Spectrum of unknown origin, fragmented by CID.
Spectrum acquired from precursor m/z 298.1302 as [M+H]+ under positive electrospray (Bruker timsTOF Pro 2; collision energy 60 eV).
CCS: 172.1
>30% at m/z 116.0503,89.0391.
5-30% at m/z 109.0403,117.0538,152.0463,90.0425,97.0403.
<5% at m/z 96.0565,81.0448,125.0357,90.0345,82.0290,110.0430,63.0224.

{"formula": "C15H15N5O2", "smiles": "CN(Cc1ccc(C#N)cc1)C(=O)Nc1nccn(C)c1=O"}
